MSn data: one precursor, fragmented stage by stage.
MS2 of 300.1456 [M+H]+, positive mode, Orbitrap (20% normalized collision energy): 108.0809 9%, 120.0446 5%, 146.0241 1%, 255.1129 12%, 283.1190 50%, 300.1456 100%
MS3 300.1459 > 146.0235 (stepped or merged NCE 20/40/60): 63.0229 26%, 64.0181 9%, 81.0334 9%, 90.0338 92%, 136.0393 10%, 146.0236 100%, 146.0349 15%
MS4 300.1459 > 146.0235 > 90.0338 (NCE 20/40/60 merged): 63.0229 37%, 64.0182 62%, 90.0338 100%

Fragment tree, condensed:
C15H18N5O2+ -(C7H14N4)-> C8H4NO2+ -(C2O2)-> C6H4N+
Which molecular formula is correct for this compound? C15H17N5O2
State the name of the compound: N-(4-carbamoylphenyl)-1-methyl-4,5,6,7-tetrahydro-1H-1,2,3-benzotriazole-6-carboxamide
What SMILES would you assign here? Cn1nnc2c1CC(C(=O)Nc1ccc(C(N)=O)cc1)CC2
